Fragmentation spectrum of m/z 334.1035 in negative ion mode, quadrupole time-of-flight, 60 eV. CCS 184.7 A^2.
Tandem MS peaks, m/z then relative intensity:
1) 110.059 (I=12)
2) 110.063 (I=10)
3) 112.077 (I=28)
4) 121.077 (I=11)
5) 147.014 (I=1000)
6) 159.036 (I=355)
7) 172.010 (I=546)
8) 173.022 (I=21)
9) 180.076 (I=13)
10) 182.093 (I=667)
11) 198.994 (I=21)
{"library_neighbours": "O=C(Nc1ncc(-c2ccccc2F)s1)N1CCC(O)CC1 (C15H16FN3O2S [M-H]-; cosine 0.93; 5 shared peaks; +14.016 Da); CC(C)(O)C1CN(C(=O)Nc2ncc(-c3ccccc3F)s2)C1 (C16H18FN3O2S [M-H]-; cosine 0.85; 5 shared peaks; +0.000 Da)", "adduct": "[M-H]-", "neutral_mass": "335.1104", "formula": "C16H18FN3O2S", "fragments": "172.010 C9H4N2S-", "rdbe": "9", "groups": "alcohol; urea; benzene ring; piperidine; thiazole; aryl fluoride", "smiles": "O=C(Nc1ncc(-c2ccccc2F)s1)N1CCC(CO)CC1", "name": "N-[5-(2-fluorophenyl)-1,3-thiazol-2-yl]-4-(hydroxymethyl)piperidine-1-carboxamide"}
